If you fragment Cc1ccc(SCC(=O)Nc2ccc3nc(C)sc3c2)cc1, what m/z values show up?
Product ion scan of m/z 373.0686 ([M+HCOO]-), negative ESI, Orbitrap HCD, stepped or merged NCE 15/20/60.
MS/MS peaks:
44.998(5) 123.027(40)
137.042(4) 163.022(3)
163.033(9) 189.012(5)
327.063(100)
